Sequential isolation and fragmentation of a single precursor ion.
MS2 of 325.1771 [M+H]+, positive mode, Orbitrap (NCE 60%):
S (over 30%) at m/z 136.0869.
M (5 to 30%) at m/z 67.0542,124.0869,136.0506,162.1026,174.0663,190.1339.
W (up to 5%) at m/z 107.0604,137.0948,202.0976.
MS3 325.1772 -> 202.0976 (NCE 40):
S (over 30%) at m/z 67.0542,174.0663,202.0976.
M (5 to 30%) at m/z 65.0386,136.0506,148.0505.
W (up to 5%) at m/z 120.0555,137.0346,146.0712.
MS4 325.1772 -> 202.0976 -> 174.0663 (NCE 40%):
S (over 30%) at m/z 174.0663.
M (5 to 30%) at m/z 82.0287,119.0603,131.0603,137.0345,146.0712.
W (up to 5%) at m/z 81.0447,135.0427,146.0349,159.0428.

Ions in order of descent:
C17H21N6O+ -(C6H9N3)-> C11H12N3O+ -(C2H4)-> C9H8N3O+
From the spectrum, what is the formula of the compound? C17H20N6O
In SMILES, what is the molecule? CCc1cc(N2CCC(n3c(=O)[nH]c4cccnc43)CC2)ncn1
Which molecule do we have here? 3-[1-(6-ethylpyrimidin-4-yl)piperidin-4-yl]-1H,2H,3H-imidazo[4,5-b]pyridin-2-one
